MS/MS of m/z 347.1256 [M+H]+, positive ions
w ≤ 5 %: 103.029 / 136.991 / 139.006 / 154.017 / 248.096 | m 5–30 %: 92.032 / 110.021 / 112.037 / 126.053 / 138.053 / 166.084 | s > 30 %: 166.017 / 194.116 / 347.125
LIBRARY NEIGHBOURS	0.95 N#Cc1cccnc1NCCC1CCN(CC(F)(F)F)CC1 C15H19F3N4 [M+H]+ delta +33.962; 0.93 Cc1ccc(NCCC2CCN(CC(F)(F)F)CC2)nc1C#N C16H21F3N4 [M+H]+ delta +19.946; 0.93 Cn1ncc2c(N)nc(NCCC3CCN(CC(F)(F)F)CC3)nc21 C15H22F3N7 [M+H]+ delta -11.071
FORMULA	C15H18ClF3N4
FRAGMENTS	194.116 C9H15F3N+, 166.017 C7H5ClN3+, 138.053 C5H7F3N+, 112.037 C3H5F3N+, 92.032 C3H4F2N+
SMILES	N#Cc1cnc(NCCC2CCN(CC(F)(F)F)CC2)c(Cl)c1
INSTRUMENT	Bruker timsTOF Pro 2
COLLISION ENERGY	20/40/60 eV combined
CCS	182.5
